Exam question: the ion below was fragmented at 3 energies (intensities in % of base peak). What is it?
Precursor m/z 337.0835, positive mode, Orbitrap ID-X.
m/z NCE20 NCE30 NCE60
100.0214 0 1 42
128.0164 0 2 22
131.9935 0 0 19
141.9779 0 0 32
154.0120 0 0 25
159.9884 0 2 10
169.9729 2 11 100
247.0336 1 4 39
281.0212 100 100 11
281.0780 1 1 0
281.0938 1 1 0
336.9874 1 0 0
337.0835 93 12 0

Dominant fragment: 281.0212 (C12H10FN2OS2+) at low energy, 169.9729 (C6H4NOS2+) at high energy.
Which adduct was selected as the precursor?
[M+H]+
MolecularFormula:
C16H17FN2OS2
Top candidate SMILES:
CCC(C)Sc1nc2c(c(=O)n1-c1ccc(F)cc1)SCC2
